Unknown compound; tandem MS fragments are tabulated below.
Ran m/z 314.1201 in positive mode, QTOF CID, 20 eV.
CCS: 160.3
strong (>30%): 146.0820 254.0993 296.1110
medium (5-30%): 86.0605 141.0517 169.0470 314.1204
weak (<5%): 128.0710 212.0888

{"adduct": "[M+H]+", "neutral_mass": "313.1126", "precursor_ion": "C15H18F2NO4+", "fragments": "296.1110 C15H16F2NO3+, 254.0993 C13H14F2NO2+, 146.0820 C6H12NO3+, 141.0517 C8H7F2+, 86.0605 C4H8NO+", "neutral_losses": "H2O (water) to 296.1110; C2H4O2 (acetic acid) to 254.0993", "formula": "C15H17F2NO4", "rdbe": "7", "groups": "carboxylic acid, amide, benzene ring, morpholine, aryl fluoride", "smiles": "O=C(O)CC1COCCN1C(=O)CCc1cccc(F)c1F", "name": "2-{4-[3-(2,3-difluorophenyl)propanoyl]morpholin-3-yl}acetic acid"}
